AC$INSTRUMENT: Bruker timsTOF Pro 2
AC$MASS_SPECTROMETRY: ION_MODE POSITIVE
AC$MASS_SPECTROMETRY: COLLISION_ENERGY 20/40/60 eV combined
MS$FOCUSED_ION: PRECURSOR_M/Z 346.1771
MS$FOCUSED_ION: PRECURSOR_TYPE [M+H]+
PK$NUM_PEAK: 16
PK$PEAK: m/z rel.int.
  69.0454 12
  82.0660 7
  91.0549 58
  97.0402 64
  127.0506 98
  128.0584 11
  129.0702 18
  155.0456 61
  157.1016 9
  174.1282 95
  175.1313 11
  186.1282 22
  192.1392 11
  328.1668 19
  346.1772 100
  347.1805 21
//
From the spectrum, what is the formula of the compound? C18H23N3O4. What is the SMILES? Cc1noc(COCC(=O)N2CCCC(CO)(c3ccccc3)C2)n1.
